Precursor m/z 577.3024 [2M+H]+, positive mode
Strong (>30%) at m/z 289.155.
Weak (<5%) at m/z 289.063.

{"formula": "C16H20N2O3", "precursor_ion": "C32H41N4O6+", "rdbe": "8", "instrument": "Bruker timsTOF Pro 2", "collision_energy": "20 eV", "ccs": "242.1"}
